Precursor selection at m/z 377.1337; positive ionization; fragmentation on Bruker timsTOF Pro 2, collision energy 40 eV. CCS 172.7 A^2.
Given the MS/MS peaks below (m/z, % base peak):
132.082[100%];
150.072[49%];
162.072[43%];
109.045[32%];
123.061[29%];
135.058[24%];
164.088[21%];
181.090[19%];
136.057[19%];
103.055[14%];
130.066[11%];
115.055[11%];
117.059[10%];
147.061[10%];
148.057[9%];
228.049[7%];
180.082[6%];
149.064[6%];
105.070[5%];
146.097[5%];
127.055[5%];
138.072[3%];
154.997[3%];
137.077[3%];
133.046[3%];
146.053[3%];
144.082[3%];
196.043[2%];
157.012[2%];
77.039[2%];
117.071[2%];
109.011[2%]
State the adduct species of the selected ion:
[M+H]+
What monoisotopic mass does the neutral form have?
376.1257
Identify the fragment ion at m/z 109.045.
C7H6F+
Any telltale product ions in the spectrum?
109.045 = fluorobenzyl
Composition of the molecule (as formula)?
C19H21FN2O3S
Top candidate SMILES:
O=S(=O)(N1CCc2ccccc2C1)N1CCOC(c2ccc(F)cc2)C1
